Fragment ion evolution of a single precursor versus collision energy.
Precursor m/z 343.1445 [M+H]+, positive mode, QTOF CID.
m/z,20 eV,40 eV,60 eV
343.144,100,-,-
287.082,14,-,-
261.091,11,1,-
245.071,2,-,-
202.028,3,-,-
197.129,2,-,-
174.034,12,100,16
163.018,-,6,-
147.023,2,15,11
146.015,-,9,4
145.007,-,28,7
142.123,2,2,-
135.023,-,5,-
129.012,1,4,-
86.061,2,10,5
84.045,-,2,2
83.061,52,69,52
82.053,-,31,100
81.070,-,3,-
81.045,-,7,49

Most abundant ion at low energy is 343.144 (C14H23N4O4S+); at high energy it is 82.053 (C4H6N2+).
Q: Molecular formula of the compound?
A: C14H22N4O4S
Q: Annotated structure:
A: O=S(=O)(NCC(=O)N1CCOCC1CC1CC1)c1cn(C)cn1
